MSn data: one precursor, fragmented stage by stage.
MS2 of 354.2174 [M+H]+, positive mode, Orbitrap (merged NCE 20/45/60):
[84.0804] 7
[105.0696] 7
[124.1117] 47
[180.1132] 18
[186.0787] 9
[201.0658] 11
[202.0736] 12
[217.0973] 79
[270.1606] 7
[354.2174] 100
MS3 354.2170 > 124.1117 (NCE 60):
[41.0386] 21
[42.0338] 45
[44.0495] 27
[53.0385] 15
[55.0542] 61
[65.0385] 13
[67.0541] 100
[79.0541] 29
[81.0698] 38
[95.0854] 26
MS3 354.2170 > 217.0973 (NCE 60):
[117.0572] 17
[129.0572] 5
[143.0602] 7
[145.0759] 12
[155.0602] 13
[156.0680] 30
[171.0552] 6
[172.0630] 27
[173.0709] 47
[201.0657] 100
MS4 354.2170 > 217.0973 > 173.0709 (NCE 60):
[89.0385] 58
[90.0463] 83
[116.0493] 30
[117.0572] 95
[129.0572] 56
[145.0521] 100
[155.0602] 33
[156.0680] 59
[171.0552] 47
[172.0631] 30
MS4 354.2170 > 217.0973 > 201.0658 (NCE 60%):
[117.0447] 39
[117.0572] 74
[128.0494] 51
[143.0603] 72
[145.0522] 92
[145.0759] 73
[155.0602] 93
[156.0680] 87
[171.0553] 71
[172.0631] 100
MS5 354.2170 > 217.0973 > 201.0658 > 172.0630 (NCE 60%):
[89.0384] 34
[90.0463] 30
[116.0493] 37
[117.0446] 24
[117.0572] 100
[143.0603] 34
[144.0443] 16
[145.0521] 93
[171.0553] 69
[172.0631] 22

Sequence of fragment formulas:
C21H28N3O2+ -(C13H14N2O2)-> C8H14N+
C21H28N3O2+ -(C9H15N)-> C12H13N2O2+ -(C2H4O)-> C10H9N2O+
C21H28N3O2+ -(C9H15N)-> C12H13N2O2+ -(CH4)-> C11H9N2O2+ -(CHO)-> C10H8N2O+
{"formula": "C21H27N3O2", "smiles": "COc1cc2nccc(N3CC(N4CC5CCCC5C4)C3)c2cc1OC", "name": "6,7-dimethoxy-4-(3-{octahydrocyclopenta[c]pyrrol-2-yl}azetidin-1-yl)quinoline"}
